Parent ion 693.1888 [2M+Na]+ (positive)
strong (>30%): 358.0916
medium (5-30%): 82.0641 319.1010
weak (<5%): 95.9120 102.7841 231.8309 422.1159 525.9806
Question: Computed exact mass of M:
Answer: 335.1003
Question: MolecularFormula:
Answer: C14H19F2NO4S
Question: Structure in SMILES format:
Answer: O=S(=O)(Cc1c(F)cccc1F)NCC1(CO)CCOCC1
Question: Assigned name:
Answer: 1-(2,6-difluorophenyl)-N-{[4-(hydroxymethyl)oxan-4-yl]methyl}methanesulfonamide
Question: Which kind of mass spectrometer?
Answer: Bruker timsTOF Pro 2
Question: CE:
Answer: 60 eV
Question: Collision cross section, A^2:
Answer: 248.6
